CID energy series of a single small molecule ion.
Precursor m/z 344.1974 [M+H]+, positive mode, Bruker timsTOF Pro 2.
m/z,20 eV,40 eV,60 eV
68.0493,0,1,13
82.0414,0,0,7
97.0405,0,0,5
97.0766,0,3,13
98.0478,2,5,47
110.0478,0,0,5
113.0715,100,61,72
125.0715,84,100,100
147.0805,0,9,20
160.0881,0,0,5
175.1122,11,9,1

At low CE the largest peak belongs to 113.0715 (C5H9N2O+); by high CE, 125.0715 (C6H9N2O+) is largest.
Elemental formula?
C19H25N3O3
Report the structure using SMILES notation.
COc1cc(C2(C(=O)NCc3cn(C)nc3OC)CCC2)ccc1C
